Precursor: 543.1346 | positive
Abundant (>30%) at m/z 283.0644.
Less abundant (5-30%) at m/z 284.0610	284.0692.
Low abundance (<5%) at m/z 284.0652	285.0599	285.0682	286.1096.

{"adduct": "[2M+Na]+", "formula": "C12H12N4OS", "instrument": "Bruker timsTOF Pro 2", "collision_energy": "40 eV", "ccs": "233.6"}
